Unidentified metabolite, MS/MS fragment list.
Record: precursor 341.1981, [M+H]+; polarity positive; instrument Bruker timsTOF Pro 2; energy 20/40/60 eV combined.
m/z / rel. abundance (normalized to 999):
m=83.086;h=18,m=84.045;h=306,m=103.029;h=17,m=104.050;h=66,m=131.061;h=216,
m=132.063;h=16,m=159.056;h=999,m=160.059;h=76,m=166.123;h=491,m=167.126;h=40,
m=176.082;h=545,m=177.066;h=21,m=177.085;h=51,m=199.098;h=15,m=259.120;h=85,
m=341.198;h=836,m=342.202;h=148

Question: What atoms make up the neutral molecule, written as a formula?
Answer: C19H24N4O2
Question: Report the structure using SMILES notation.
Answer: Cc1cccc2nc(C(=O)NC3CC(=O)N(C4CCCCC4)C3)cn12
